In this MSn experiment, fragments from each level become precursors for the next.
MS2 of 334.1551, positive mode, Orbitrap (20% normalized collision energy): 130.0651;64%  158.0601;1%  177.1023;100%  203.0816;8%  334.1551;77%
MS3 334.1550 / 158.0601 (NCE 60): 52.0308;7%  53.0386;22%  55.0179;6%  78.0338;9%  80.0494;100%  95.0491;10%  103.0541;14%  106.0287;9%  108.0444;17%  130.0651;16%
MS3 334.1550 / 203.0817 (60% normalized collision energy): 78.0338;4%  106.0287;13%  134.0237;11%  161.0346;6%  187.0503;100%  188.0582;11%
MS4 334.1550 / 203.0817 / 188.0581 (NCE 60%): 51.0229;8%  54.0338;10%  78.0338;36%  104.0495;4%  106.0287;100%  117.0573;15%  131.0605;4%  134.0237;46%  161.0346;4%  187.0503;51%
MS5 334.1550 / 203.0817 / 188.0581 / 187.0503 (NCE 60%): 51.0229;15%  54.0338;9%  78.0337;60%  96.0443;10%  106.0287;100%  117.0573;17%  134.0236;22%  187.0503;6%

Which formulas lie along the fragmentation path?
C20H20N3O2+, minus C10H12N2O gives C10H8NO+
C20H20N3O2+, minus C9H9N gives C11H11N2O2+, minus CH3 gives C10H8N2O2+, minus H gives C10H7N2O2+
ADDUCT: [M+H]+
FORMULA: C20H19N3O2
SMILES: CC(C)c1nc2cc(NC(=O)Cc3c[nH]c4ccccc34)ccc2o1
